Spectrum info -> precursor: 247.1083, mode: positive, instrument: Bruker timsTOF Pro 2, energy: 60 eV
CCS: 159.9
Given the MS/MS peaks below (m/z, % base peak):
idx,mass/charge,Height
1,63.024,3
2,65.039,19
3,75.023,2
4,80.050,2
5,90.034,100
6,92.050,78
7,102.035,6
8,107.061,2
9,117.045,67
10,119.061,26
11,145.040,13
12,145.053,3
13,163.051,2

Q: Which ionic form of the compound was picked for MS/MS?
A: [M+H]+
Q: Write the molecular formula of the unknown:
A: C13H14N2O3
Q: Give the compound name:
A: (oxolan-2-yl)methyl 1H-indazole-4-carboxylate
Q: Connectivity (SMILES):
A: O=C(OCC1CCCO1)c1cccc2[nH]ncc12
